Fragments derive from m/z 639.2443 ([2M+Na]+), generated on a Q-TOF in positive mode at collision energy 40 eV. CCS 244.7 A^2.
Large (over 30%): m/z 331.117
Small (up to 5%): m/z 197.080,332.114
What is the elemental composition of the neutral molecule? C17H16N4O2. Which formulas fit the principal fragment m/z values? 331.117 C17H16N4NaO2+; 197.080 C9H10N4Na+. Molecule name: N-[2-(4-methyl-4H-1,2,4-triazol-3-yl)phenyl]-2-phenoxyacetamide. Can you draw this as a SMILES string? Cn1cnnc1-c1ccccc1NC(=O)COc1ccccc1.
